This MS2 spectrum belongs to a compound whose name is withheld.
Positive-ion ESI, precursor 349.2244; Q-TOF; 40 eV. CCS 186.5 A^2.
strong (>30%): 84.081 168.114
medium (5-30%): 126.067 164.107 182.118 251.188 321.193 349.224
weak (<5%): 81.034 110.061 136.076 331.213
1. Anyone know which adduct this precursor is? [M+H]+
2. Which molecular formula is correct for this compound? C18H28N4O3
3. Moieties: amide; alcohol; aniline nitrogen; piperidine
4. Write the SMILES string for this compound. CC(C)N(C)c1cnn(C2CCCN(C(=O)C3(O)CCC3)C2)c(=O)c1
